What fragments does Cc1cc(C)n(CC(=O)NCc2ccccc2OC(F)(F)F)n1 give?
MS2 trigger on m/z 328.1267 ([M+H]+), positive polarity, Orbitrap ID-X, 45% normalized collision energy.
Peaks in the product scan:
97.076:4[C5H9N2+] 109.045:100 109.076:78[C6H9N2+] 121.076:2[C7H9N2+] 137.071:11[C7H9N2O+] 175.036:75[C8H6F3O+] 283.106:11 328.125:2[C15H17F3N3O2+]
